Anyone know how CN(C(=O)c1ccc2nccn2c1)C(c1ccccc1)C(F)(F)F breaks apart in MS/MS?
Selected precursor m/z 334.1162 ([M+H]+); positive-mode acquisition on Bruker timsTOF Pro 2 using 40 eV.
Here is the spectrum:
strong (>30%): 118.053
medium (5-30%): 147.057 [C8H7N2O+] 174.067 [C9H8N3O+] 175.074 334.117 [C17H15F3N3O+]
weak (<5%): 117.045 [C7H5N2+]
CCS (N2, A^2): 177.0
